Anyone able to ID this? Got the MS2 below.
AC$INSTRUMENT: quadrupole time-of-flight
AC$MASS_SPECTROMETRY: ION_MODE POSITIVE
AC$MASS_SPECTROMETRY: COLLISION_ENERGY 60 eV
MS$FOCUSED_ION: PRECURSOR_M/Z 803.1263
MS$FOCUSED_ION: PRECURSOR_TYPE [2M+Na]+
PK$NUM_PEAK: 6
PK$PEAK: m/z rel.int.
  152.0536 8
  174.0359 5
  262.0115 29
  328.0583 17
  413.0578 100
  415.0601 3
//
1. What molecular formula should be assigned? C16H17F3N2O2S2
2. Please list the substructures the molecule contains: sulfonamide; benzene ring; thiazole; trifluoromethyl
3. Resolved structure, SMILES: O=S(=O)(NC1(c2nccs2)CCCC1)c1ccc(CC(F)(F)F)cc1
